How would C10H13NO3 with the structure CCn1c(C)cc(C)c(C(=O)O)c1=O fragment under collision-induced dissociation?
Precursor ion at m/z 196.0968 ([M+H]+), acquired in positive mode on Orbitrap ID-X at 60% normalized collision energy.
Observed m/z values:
- abundant, over 30%: 94.065 [C6H8N+] / 168.066 [C8H10NO3+]
- less abundant, 5 to 30%: 42.034 / 53.038 / 67.054 / 93.057 [C6H7N+] / 95.049 / 150.055 [C8H8NO2+]
